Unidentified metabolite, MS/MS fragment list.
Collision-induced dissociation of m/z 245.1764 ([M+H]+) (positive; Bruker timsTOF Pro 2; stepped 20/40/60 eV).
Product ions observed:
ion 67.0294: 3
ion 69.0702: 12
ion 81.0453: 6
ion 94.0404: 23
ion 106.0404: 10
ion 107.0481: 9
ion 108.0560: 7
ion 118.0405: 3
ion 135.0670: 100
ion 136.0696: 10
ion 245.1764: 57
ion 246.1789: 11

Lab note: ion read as [M+H]+, so M = 245.1764 - 1.0073 = 244.1691 Da.
Exam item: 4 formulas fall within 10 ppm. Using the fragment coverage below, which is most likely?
C14H20N4 +1.3 ppm, 89%
C11H21FN4O -3.3 ppm, 11%
C13H25ClN2 -6.2 ppm, 6%
C13H24O4 +6.8 ppm, 6%
Result: C14H20N4 explains the most MS/MS signal at +1.3 ppm, RDBE 7.
Annotated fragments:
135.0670 C6H7N4+, loss of C8H14
108.0560 C5H6N3+, loss of C9H15N
107.0481 C5H5N3+, loss of C9H16N
106.0404 C5H4N3+, loss of C9H17N
69.0702 C5H9+, loss of C9H12N4
Here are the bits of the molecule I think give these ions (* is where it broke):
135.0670 *N(C)c1cnc(C#N)cn1
108.0560 *c1cnc(N(*)C)cn1
107.0481 *c1cnc(N(*)C)cn1
106.0404 *c1cnc(C#N)cn1
Conclusion: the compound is CN(c1cnc(C#N)cn1)C1CCCCCCC1, formula C14H20N4.
